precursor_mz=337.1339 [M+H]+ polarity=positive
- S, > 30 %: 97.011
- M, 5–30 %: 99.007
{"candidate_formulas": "C15H20N4O3S (+3.0 ppm), C14H22ClF5O (-3.9 ppm), C14H23Cl2FN4 (-5.2 ppm), C9H20ClF3N6O2 (-6.6 ppm); 63 CHNOPSFCl formulas within 10 ppm", "formula": "C15H20N4O3S", "fragments": "97.011 C5H5S+", "groups": "amide, imide, tertiary amine, urea, thiophene", "smiles": "O=C(CN1C(=O)CNC1=O)N1CCCN(Cc2cccs2)CC1", "instrument": "Bruker timsTOF Pro 2", "collision_energy": "60 eV", "ccs": "171.9"}
